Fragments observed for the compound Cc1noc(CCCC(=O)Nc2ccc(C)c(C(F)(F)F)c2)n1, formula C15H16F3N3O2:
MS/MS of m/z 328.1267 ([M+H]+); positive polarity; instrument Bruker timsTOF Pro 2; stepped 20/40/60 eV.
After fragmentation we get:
- 83.0245,"3" C3H3N2O+
- 97.0767,"2" C5H9N2+
- 125.0717,"9"
- 153.0666,"100" C7H9N2O2+
- 176.0690,"5" C8H9F3N+
- 212.0690,"5" C11H9F3N+
- 328.1266,"6" C15H17F3N3O2+
Collision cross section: 175.6
